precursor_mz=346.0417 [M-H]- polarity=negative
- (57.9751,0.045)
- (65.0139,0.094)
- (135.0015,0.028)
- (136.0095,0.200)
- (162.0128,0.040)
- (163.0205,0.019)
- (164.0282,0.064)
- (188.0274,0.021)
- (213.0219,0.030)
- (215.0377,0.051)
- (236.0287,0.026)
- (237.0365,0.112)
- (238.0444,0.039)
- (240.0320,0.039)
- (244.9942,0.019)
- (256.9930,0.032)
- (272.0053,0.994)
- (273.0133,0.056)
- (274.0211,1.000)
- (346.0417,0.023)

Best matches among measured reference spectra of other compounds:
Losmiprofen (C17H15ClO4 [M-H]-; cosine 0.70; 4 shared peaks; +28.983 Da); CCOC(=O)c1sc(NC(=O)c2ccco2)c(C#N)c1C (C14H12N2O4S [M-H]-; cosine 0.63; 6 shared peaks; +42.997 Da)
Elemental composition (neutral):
C16H14ClN3O2S
Fragment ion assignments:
274.0211 C13H9ClN3S-, 272.0053 C13H7ClN3S-, 238.0444 C13H8N3S-, 164.0282 C7H6N3S-, 162.0128 C7H4N3S-
Structure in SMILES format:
CCOC(=O)c1sc2ncnc(Nc3ccc(Cl)cc3)c2c1C
Which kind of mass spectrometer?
Orbitrap ID-X
Collision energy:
60% (normalized)
